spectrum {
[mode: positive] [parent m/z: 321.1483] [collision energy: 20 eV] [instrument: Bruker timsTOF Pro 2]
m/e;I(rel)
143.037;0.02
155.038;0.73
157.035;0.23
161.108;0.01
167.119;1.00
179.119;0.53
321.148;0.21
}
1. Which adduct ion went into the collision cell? [M+H]+
2. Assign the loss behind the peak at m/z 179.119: C6H7ClN2
3. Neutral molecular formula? C16H21ClN4O
4. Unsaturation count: 8
5. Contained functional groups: aniline nitrogen, pyridine, pyrazole, aryl chloride
6. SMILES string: CCn1cc(C2OCCC2CNc2nccc(C)c2Cl)cn1
